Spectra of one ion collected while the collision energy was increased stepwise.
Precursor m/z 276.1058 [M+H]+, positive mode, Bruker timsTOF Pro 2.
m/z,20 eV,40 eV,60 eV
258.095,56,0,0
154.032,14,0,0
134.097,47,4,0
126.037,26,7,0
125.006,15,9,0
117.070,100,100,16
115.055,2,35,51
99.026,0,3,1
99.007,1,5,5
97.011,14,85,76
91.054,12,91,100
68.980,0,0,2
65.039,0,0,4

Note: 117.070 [C9H9+] is the top peak at low CE, replaced by 91.054 [C7H7+] once the energy is high.
Question: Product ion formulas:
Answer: 258.095 C15H16NOS+, 154.032 C7H8NOS+, 134.097 C9H12N+, 126.037 C6H8NS+, 125.006 C6H5OS+, 117.070 C9H9+, 115.055 C9H7+, 97.011 C5H5S+
Question: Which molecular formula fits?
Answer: C15H17NO2S
Question: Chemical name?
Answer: N-(2-hydroxy-3-phenylpropyl)-2-(thiophen-2-yl)acetamide
Question: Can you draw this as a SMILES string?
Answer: O=C(Cc1cccs1)NCC(O)Cc1ccccc1
